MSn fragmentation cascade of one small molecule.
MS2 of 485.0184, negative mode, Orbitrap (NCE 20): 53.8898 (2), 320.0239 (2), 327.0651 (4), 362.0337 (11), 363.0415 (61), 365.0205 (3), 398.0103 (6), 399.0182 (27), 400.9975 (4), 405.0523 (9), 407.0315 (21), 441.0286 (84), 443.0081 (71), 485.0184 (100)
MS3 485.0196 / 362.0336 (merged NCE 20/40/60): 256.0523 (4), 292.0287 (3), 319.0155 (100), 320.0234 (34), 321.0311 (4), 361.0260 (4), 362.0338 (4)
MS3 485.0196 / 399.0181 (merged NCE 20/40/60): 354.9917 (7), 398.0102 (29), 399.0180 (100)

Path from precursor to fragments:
C24H15Cl2O7-, minus C3H4ClO3 gives C21H11ClO4-
C24H15Cl2O7-, minus C3H2O3 gives C21H13Cl2O4-
- Which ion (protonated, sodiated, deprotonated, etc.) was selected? [M-H]-
- Formula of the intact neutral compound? C24H16Cl2O7
- Which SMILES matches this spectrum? CC(=O)Oc1cc2c(cc1Cl)C(c1ccccc1C(=O)O)c1cc(Cl)c(OC(C)=O)cc1O2
